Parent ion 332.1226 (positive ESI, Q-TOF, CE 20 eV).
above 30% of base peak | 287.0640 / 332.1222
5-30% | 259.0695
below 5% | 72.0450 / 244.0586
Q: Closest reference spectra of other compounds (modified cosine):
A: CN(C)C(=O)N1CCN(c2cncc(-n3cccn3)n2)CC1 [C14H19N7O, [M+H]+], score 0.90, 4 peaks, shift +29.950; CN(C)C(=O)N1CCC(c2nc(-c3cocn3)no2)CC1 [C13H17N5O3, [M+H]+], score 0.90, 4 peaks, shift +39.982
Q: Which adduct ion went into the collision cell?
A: [M+H]+
Q: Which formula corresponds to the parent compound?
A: C14H16F3N3O3
Q: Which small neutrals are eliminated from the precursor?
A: C2H7N (dimethylamine or ethylamine) to 287.0640
Q: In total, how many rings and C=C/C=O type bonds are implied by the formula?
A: 7
Q: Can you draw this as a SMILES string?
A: CN(C)C(=O)NC1CCN(c2cccc(OC(F)(F)F)c2)C1=O
